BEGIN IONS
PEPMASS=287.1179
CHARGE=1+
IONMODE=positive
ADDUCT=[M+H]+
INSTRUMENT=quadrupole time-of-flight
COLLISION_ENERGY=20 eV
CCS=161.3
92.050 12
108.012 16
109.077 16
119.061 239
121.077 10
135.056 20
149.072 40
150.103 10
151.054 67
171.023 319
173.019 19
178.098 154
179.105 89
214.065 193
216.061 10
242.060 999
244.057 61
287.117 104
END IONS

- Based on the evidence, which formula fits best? C11H18N4O3S
- Identify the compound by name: 2-[(dimethylsulfamoyl)(methyl)amino]-N-(5-methylpyridin-2-yl)acetamide
- SMILES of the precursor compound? Cc1ccc(NC(=O)CN(C)S(=O)(=O)N(C)C)nc1
